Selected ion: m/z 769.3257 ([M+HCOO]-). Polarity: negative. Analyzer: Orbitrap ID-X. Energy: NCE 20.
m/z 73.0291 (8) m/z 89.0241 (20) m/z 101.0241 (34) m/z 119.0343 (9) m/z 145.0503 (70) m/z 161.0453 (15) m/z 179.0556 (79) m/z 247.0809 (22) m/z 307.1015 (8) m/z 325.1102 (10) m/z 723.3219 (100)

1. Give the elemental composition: C36H52O15
2. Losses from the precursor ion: CH2O2 (formic acid from the adduct) to 723.3219
3. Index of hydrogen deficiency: 11
4. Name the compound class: Steroids and steroid derivatives / Steroid lactones
5. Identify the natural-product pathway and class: Terpenoids > Steroids
6. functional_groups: aldehyde, alcohol, glycoside, steroid-type tetracycle
7. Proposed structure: c1oc(=O)ccc1C1CCC2(O)C3CCC4(O)CC(OC5OC(C)C(OC6OC(CO)C(O)C(O)C6O)C(O)C5O)CCC4(C=O)C3CCC12C
8. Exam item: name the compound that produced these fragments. Hellebrin
